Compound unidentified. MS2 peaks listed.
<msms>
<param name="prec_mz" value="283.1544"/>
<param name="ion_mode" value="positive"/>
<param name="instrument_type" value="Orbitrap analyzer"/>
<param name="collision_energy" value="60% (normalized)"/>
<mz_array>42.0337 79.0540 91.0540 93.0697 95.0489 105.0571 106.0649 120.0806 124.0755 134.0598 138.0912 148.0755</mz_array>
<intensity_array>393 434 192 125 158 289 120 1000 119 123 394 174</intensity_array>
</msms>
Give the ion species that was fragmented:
[M+H]+
How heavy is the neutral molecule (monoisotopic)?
282.1481
Annotated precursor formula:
C16H19N4O+
Which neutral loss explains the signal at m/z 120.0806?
C8H9N3O
Formula:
C16H18N4O
What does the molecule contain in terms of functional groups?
amide; aniline nitrogen; benzene ring
Which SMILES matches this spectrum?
CN(C)c1cccc(C(=O)Nc2nccnc2C2CC2)c1
